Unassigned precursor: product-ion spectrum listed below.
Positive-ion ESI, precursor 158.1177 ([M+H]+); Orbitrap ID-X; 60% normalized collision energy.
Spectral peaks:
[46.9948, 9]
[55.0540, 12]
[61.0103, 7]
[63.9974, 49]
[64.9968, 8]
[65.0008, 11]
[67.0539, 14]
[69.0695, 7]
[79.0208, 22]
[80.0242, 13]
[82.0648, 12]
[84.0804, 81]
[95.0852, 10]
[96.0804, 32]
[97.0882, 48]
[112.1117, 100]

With [M+H]+ as the ion type, we get M = 158.1177 - 1.0073 = 157.1104.
Just C8H15NO2 matches inside 5 ppm; mass error +0.9 ppm, RDBE 2.
Working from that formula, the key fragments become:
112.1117 C7H14N+, loss of formic acid (or H2O + CO) (CH2O2)
97.0882 C6H11N+, loss of C2H5O2
96.0804 C6H10N+, loss of C2H6O2
84.0804 C5H10N+, loss of C3H6O2; tetrahydropyridinium (piperidine type)
67.0539 C5H7+, loss of C3H9NO2
Everything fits CC1(C)CCCNC1C(=O)O, a C8H15NO2 molecule.
